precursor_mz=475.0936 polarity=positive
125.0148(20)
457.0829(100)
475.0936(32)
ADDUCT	[M+H]+
NEUTRAL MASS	474.0862
FORMULA	C22H20Cl2N4O4
CLASS	Organoheterocyclic compounds > Imidazopyrimidines > Purines and purine derivatives
SMILES	c1cc(Cl)ccc1Cn1c(Oc2cccc(Cl)c2)nc2c1c(=O)n(CCCO)c(=O)n2C
INSTRUMENT	Orbitrap ID-X
COLLISION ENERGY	20% (normalized)
